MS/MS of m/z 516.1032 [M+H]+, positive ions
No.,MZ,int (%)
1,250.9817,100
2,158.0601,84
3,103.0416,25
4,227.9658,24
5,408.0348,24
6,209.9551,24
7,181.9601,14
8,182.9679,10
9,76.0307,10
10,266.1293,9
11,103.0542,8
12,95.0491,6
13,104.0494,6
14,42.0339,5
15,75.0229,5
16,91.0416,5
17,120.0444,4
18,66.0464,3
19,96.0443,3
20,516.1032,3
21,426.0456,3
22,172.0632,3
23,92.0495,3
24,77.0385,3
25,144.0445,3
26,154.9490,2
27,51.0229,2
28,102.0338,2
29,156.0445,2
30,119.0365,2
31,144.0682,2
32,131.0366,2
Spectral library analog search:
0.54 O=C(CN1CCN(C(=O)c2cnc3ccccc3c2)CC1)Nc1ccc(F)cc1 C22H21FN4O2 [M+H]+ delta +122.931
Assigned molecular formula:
C26H22BrN5O2
MS2 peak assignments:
408.0348 C20H15BrN3O2+; 266.1293 C16H16N3O+; 250.9817 C10H8BrN2O+; 158.0601 C10H8NO+; 104.0494 C7H6N+; 103.0416 C7H5N+; 76.0307 C6H4+; 42.0339 C2H4N+
Hydrogen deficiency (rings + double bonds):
18
Substructures:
amide, aniline nitrogen, benzene ring, pyridine, pyrimidine, aryl bromide, alkyne
Give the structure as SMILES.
C#CCN(Cc1cc2c(=O)nc(C)[nH]c2cc1Br)c1ccc(C(=O)NCc2cccnc2)cc1
Instrument:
Orbitrap ID-X, MSn scans merged into one pseudo-MS2
Collision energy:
merged NCE 20/30/40/60
